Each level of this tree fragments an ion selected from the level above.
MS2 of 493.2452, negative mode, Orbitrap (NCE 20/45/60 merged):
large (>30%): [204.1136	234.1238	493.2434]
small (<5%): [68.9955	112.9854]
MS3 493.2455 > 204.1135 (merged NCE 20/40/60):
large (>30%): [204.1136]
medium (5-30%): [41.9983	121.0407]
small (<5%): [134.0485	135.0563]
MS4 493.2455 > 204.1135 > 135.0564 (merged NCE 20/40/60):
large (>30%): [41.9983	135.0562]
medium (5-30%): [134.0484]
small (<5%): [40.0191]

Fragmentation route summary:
C27H33N4O5- -(C16H19NO4)-> C11H14N3O- -(C4H7N)-> C7H7N2O-
Note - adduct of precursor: [M-H]-
Give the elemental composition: C27H34N4O5
Assigned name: NVP-TNKS656
Deduced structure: COc1ccc(C(=O)C2CCN(CC(=O)N(Cc3nc4c(c(=O)[nH]3)COCC4)CC3CC3)CC2)cc1
